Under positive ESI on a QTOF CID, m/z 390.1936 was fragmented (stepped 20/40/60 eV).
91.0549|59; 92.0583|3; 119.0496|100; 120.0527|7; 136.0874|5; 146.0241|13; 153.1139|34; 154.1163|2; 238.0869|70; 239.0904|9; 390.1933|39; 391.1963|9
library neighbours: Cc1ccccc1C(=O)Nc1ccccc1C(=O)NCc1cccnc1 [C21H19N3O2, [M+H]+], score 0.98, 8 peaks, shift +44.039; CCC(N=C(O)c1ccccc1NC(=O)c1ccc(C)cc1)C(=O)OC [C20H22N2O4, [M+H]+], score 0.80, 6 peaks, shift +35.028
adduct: [M+H]+
candidate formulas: C22H23N5O2 (+3.0 ppm), C15H33Cl2N3O4 (+3.9 ppm), C17H31F4NS2 (+7.5 ppm), C13H31N3O8S (+8.1 ppm); 79 CHNOPSFCl formulas within 10 ppm
formula: C22H23N5O2
fragments: 238.0869 C15H12NO2+, 153.1139 C7H13N4+, 146.0241 C8H4NO2+, 136.0874 C7H10N3+, 119.0496 C8H7O+, 91.0549 C7H7+
smiles: c1ccc(C(=O)NC2CCc3nc(C)nn3C2)c(NC(=O)c2cccc(C)c2)c1
